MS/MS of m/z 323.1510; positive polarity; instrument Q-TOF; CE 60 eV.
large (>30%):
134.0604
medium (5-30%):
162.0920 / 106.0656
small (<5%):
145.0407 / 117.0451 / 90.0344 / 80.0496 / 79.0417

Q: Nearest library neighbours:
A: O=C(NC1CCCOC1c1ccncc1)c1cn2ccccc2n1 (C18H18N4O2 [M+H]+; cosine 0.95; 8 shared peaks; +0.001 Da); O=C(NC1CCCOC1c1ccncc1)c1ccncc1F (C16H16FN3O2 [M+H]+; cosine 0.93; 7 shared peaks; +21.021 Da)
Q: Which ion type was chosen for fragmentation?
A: [M+H]+
Q: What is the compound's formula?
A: C18H18N4O2
Q: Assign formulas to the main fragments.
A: 162.0920 C10H12NO+, 145.0407 C8H5N2O+, 134.0604 C8H8NO+, 117.0451 C7H5N2+, 106.0656 C7H8N+
Q: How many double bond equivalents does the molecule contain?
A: 12
Q: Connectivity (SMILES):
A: O=C(NC1CCCOC1c1ccncc1)c1cccc2cn[nH]c12
